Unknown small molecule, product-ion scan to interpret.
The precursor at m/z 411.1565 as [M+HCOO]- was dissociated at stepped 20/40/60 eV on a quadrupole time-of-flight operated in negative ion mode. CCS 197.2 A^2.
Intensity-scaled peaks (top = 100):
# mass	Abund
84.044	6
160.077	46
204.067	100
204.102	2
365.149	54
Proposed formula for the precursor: C22H23N2O6-
Which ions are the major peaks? 365.149 C21H21N2O4-, 204.067 C11H10NO3-, 160.077 C10H10NO-
Assign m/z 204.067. C11H10NO3-
Neutral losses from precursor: CH2O2 (formic acid from the adduct) to 365.149
Chemical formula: C21H22N2O4
RDBE: 12
2D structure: CC(NC(=O)COC(=O)c1cccc(N2CCCC2=O)c1)c1ccccc1
